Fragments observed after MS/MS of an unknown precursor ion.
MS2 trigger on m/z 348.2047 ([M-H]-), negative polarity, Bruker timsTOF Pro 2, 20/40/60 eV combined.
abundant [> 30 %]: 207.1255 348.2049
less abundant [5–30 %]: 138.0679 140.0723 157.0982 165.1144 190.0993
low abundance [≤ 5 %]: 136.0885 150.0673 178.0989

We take [M-H]-, so the intact neutral weighs 348.2047 + 1.0073 = 349.2120 Da.
19 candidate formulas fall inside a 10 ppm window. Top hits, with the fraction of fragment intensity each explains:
C17H27N5O3 +1.7 ppm, 100%
C11H28N9O2P +4.6 ppm, 96%
C15H26F3N5O +8.7 ppm, 96%
C12H25F2N9O -8.7 ppm, 96%
Scoring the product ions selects C17H27N5O3 (mass error +1.7 ppm, RDBE 7).
MS2 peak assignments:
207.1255 C10H15N4O-, loss of C7H11NO2
190.0993 C10H12N3O-, loss of C7H14N2O2
165.1144 C8H13N4-, loss of C9H13NO3
140.0723 C7H10NO2-, loss of C10H16N4O
138.0679 C6H8N3O-, loss of C11H18N2O2
Fragment-to-structure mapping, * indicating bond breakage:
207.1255 *N1CCCC(c2n[nH]cc2NC(C)=O)C1
190.0993 *CC(=O)N1CCCC(c2n[nH]cc2*)C1
165.1144 *Nc1c[nH]nc1C1CCCN(*)C1
140.0723 *C(=O)CNC(=O)C(C)(C)C
Best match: N-{2-[3-(4-acetamido-1H-pyrazol-3-yl)piperidin-1-yl]-2-oxoethyl}-2,2-dimethylpropanamide (C17H27N5O3), SMILES CC(=O)Nc1c[nH]nc1C1CCCN(C(=O)CNC(=O)C(C)(C)C)C1
